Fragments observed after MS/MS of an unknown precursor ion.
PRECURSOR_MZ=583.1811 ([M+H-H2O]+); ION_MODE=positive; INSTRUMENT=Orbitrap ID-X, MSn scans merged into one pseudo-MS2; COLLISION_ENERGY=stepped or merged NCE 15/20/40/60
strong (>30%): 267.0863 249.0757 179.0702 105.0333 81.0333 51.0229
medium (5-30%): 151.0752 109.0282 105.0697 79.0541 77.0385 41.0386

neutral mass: 600.1843
precursor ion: C30H31O12+
fragments: 267.0863 C13H15O6+, 249.0757 C13H13O5+, 179.0702 C10H11O3+, 151.0752 C9H11O2+, 105.0333 C7H5O+, 81.0333 C5H5O+, 77.0385 C6H5+, 51.0229 C4H3+
diagnostic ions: 105.0333 = benzoyl; 77.0385 = phenyl
formula: C30H32O13
rdbe: 15
class: Lipids and lipid-like molecules / Prenol lipids
np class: Terpenoids / Monoterpenoids
groups: ester; phenol; alcohol; glycoside; benzene ring
name: Benzoyloxypaeoniflorin
smiles: CC12CC3(O)OC(O1)C1(COC(=O)c4ccc(O)cc4)C3CC21OC1OC(COC(=O)c2ccccc2)C(O)C(O)C1O
